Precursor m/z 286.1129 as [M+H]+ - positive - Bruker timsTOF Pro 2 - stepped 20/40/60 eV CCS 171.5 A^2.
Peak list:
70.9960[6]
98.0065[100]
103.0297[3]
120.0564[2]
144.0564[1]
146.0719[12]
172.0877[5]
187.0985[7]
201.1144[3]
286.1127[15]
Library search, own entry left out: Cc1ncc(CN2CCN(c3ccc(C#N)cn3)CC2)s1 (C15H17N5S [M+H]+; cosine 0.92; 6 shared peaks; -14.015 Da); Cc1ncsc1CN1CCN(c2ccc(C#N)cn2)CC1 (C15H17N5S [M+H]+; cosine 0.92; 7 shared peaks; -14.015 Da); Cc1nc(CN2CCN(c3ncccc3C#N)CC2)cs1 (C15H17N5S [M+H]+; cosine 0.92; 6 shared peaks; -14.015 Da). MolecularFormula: C14H15N5S. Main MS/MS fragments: 187.0985 C10H11N4+, 146.0719 C8H8N3+, 98.0065 C4H4NS+. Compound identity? 6-{4-[(1,3-thiazol-5-yl)methyl]piperazin-1-yl}pyridine-3-carbonitrile. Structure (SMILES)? n1cc(C#N)ccc1N1CCN(Cc2cncs2)CC1.
